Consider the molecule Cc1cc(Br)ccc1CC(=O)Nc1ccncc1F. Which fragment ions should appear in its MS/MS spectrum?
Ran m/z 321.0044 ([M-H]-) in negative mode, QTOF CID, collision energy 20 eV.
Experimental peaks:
+++, 30-100% | 78.9182, 182.9818, 300.9970, 321.0043
++, 5-30% | 208.9627
+, 0-5% | 111.0360
